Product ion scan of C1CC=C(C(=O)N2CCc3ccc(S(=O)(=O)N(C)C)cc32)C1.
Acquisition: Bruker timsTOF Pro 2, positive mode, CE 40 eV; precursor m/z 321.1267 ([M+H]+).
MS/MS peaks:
67.0545; 6 C5H7+,
95.0499; 100 C6H7O+,
118.0661; 5 C8H8N+,
184.0761; 28 C12H10NO+,
185.0969; 4,
195.1046; 5,
197.0842; 10 C13H11NO+,
212.1072; 12 C14H14NO+
Ion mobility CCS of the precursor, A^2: 179.8
